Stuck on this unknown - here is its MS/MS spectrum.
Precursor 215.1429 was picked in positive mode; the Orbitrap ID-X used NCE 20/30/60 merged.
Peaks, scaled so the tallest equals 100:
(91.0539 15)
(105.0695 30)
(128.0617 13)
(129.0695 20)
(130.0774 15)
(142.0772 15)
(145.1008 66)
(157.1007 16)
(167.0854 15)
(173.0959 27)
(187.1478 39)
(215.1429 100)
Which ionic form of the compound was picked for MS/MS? [M+H-2H2O]+
What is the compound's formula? C15H22O3
SMILES: CC1=CC(=O)C(=C(C)C)CC2(O)C1CCC2(C)O
What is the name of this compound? Procurcumadiol
